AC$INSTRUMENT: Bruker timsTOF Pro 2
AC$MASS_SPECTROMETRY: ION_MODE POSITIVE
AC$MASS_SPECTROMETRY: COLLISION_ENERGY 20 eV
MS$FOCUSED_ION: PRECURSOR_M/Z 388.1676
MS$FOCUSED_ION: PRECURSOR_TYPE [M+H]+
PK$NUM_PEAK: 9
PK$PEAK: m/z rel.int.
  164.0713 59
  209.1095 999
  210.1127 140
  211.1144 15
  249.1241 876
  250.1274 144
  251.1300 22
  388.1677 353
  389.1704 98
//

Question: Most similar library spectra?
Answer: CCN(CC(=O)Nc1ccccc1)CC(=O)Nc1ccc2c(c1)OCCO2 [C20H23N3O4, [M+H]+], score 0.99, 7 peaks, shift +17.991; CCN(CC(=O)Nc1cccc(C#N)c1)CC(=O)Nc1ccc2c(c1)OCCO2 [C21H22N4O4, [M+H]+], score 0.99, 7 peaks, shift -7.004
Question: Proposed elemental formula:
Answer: C20H22FN3O4
Question: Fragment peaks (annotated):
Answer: 209.1095 C11H14FN2O+
Question: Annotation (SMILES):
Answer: C(C)N(CC(=O)Nc1ccc(F)cc1)CC(=O)Nc1ccc2c(c1)OCCO2
